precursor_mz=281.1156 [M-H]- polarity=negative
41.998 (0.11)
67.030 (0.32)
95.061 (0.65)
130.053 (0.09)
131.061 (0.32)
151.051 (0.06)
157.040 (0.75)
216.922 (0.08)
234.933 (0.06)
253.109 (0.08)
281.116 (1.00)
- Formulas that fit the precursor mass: C14H14N6O (-0.1 ppm), C11H23FN2OS2 (-2.5 ppm), C11H15FN6O2 (-4.2 ppm); 14 CHNOPSFCl formulas within 5 ppm
- Assigned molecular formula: C14H14N6O
- Assign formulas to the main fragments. 95.061 C5H7N2-, 67.030 C3H3N2-, 41.998 CNO-
- Structurally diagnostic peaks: 41.998 = cyanate
- Predicted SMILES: CCn1cc(C(=O)Nc2ccc(-n3ccnn3)cc2)cn1
- Give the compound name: 1-ethyl-N-[4-(1H-1,2,3-triazol-1-yl)phenyl]-1H-pyrazole-4-carboxamide
- Instrument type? Orbitrap ID-X
- CE: NCE 20/30/60 merged
